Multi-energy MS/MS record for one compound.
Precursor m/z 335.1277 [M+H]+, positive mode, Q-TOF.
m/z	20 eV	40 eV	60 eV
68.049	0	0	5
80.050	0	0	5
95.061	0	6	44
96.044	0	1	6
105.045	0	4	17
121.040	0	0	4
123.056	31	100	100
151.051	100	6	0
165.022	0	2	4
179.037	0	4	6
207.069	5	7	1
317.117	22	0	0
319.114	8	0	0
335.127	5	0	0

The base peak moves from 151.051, C7H7N2O2+, at the lowest energy to 123.056, C6H7N2O+, at the highest.
1. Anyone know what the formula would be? C16H19ClN4O2
2. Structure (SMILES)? CCCNc1ccc(Cl)cc1NC(=O)Cn1nc(C)ccc1=O
